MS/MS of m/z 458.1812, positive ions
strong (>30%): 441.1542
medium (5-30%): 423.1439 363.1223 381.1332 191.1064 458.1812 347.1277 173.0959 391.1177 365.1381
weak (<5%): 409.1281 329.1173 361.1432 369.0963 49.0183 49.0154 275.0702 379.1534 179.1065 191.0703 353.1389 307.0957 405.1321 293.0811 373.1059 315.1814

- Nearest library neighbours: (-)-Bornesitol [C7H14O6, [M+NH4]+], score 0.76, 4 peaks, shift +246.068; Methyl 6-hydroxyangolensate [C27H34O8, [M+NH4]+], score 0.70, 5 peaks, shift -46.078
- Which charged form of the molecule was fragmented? [M+NH4]+
- Which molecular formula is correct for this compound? C24H24O8
- State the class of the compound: Fatty Acyls / Fatty acid esters
- Natural-product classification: Shikimates and Phenylpropanoids; Lignans; Neolignans
- Inferred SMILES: COC(=O)C1(Cc2ccc(O)c(CC3OC3(C)C)c2)OC(=O)C(O)=C1c1ccc(O)cc1
- Identified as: Butyrolactone III
- Instrument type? Orbitrap ID-X
- CE: NCE 15
